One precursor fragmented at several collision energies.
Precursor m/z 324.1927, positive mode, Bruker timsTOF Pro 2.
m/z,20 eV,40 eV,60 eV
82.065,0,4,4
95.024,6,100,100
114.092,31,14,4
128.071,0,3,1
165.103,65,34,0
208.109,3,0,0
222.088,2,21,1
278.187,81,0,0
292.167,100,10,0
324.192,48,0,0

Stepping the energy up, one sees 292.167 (C15H22N3O3+) lose its lead to 95.024 (C4H3N2O+).
- Give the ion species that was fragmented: [M+H]+
- Formula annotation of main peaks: 292.167 C15H22N3O3+; 278.187 C15H24N3O2+; 222.088 C10H12N3O3+; 165.103 C9H13N2O+; 114.092 C6H12NO+; 95.024 C4H3N2O+
- From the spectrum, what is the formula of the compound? C16H25N3O4
- Top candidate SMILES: C1CCN(C(=O)c2ccn(C(CC)CC)n2)C1(COC)C(=O)O
